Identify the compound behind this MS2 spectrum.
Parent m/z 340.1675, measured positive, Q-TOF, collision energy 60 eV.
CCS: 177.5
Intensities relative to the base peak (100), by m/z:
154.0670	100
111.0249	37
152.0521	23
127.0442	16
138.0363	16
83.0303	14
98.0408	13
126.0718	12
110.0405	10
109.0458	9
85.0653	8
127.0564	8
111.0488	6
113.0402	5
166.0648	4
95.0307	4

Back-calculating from [M+H]+, 340.1675 - 1.0073 yields a neutral mass of 339.1602 Da.
Mass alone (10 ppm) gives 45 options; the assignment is C16H22FN3O4, error +2.3 ppm, RDBE 7.
Top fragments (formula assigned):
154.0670 C8H9FNO+, loss of C8H14N2O3
152.0521 C8H7FNO+, loss of C8H16N2O3
138.0363 C7H5FNO+, loss of C9H18N2O3
127.0442 C6H6FNO+, loss of C10H17N2O3
111.0249 C6H4FO+, loss of C10H19N3O3
98.0408 C5H5FN+, loss of C11H18N2O4
83.0303 C5H4F+, loss of C11H19N3O4
Fragments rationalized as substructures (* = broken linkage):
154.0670 *Oc1ccc(F)cc1NC(*)C
152.0521 *Oc1ccc(F)cc1NC(*)C
138.0363 *COc1ccc(F)cc1N*
127.0442 *Nc1cc(F)ccc1O*
Final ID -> CNC(=O)NC(=O)C(C)Nc1cc(F)ccc1OCC1CCCO1 | C16H22FN3O4
